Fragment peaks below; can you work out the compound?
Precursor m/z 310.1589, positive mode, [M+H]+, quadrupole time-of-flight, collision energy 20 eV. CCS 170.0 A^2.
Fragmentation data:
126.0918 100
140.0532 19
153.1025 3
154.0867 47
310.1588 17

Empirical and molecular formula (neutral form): C15H23N3O2S
Structure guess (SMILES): CCC(NC(=O)C(CC)N1CCCC1=O)c1ncc(C)s1
